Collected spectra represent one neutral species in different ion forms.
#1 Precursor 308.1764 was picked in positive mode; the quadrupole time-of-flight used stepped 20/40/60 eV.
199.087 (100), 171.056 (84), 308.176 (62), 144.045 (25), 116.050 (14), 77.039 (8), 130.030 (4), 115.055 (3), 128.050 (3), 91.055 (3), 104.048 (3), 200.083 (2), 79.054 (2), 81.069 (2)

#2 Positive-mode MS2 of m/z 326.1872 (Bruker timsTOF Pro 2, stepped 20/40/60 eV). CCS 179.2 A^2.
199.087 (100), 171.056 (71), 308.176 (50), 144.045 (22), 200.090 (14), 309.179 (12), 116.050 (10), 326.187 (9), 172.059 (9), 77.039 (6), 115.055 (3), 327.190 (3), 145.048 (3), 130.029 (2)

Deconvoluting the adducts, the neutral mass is 325.1797 from 308.1764 as [M+H-H2O]+, 325.1799 from 326.1872 as [M+H]+.
Formula: C19H23N3O2
Fragments: from the [M+H-H2O]+ precursor, 199.087 C12H11N2O+, 171.056 C10H7N2O+, 116.050 C8H6N+, 77.039 C6H5+
Smiles: CCn1ncc(C(=O)N2CCC(O)(C3CC3)C2)c1-c1ccccc1
